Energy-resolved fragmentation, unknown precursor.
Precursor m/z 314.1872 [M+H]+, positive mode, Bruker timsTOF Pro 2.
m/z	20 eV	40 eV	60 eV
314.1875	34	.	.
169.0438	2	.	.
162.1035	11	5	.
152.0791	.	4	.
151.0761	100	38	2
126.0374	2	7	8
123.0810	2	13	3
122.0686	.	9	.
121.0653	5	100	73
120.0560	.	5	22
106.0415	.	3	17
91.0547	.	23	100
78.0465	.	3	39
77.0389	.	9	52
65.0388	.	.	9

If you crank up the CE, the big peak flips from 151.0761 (C9H11O2+) to 91.0547 (C7H7+).
Question: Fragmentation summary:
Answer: 162.1035 C9H12N3+, 151.0761 C9H11O2+, 123.0810 C8H11O+, 121.0653 C8H9O+, 120.0560 C6H6N3+, 106.0415 C5H4N3+, 91.0547 C7H7+, 78.0465 C6H6+
Question: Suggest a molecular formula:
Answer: C18H23N3O2
Question: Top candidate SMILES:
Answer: COc1ccc(OC)c(CNc2cccnc2N2CCCC2)c1
Question: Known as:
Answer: N-[(2,5-dimethoxyphenyl)methyl]-2-(pyrrolidin-1-yl)pyridin-3-amine
